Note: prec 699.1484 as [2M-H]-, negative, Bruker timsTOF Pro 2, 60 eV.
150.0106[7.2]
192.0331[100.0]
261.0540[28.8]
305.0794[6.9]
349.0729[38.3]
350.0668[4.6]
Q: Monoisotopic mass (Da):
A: 350.0782
Q: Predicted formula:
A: C15H15ClN4O4
Q: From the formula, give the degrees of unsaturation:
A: 10
Q: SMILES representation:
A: Cc1nc(C(=O)N2CCOC(C(=O)O)C2)nn1-c1ccc(Cl)cc1
Q: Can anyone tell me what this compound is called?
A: 4-[1-(4-chlorophenyl)-5-methyl-1H-1,2,4-triazole-3-carbonyl]morpholine-2-carboxylic acid
